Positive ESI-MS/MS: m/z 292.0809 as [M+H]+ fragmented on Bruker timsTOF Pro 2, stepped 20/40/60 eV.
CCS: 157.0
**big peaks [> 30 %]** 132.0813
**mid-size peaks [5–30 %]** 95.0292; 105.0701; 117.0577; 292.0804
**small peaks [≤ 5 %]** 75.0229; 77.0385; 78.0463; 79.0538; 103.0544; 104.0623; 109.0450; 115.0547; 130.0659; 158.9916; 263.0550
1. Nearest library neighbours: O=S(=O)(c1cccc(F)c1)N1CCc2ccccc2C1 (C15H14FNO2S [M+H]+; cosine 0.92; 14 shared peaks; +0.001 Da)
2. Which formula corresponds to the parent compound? C15H14FNO2S
3. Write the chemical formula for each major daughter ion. 158.9916 C6H4FO2S+; 132.0813 C9H10N+; 117.0577 C8H7N+; 115.0547 C9H7+; 105.0701 C8H9+; 104.0623 C8H8+; 95.0292 C6H4F+
4. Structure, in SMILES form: N1(S(=O)(=O)c2ccccc2F)CCc2ccccc2C1
